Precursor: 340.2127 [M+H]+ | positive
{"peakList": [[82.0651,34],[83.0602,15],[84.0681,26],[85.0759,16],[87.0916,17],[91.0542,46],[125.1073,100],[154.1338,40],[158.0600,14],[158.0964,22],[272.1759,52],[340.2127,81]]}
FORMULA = C19H25N5O
SMILES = O=C(C(c1ccccc1)n1cccn1)N1CCC(N2CCNCC2)C1
INSTRUMENT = Orbitrap ID-X, MSn scans merged into one pseudo-MS2
COLLISION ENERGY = merged NCE 20/30/40/60
